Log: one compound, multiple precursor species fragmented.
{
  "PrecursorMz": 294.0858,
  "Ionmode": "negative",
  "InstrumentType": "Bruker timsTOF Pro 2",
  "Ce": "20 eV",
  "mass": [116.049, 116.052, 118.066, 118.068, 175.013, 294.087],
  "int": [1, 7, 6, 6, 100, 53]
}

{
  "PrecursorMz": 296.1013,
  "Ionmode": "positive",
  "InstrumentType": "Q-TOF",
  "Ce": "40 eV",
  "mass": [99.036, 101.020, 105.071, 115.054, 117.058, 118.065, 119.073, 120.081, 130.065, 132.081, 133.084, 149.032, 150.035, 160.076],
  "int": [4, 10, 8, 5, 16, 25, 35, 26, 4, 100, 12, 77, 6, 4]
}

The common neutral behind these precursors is 295.0931 from 294.0858 as [M-H]-; 295.0940 from 296.1013 as [M+H]+.
{"formula": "C14H12F3N3O", "fragments": "from the [M+H]+ precursor, 149.032 C5H4F3N2+; 132.081 C9H10N+; 120.081 C8H10N+; 119.073 C8H9N+; 118.065 C8H8N+", "smiles": "O=C(Cn1ccc(C(F)(F)F)n1)N1CCc2ccccc21"}
